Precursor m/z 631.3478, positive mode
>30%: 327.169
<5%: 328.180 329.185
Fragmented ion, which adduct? [2M+Na]+
What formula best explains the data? C17H24N2O3
Instrument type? Bruker timsTOF Pro 2
CE: 20 eV
CCS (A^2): 256.2
